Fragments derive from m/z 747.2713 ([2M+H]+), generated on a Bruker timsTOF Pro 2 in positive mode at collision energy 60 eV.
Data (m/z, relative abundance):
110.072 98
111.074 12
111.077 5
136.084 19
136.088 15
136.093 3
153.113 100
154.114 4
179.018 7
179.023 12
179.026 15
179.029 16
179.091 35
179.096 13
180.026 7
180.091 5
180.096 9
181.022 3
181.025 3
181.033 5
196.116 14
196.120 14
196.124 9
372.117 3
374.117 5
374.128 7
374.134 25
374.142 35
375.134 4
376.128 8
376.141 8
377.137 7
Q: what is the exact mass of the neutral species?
373.1306
Formula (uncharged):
C18H20ClN5O2
Can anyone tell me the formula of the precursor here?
C36H41Cl2N10O4+
Count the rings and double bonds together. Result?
11
Output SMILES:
CC(NC(=O)NC(C)c1nnc2n1CCC2)c1cc2cc(Cl)ccc2o1
Identified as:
1-[1-(5-chloro-1-benzofuran-2-yl)ethyl]-3-(1-{5H,6H,7H-pyrrolo[2,1-c][1,2,4]triazol-3-yl}ethyl)urea
